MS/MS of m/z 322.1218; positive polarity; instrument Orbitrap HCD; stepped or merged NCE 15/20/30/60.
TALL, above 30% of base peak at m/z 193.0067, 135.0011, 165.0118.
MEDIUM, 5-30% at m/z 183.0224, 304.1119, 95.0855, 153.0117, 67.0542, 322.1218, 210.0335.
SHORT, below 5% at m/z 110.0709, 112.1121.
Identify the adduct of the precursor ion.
[M+H]+
Formula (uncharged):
C15H19N3O3S
Report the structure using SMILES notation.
O=C(Cn1cnc2sccc2c1=O)NCC1(O)CCCCC1
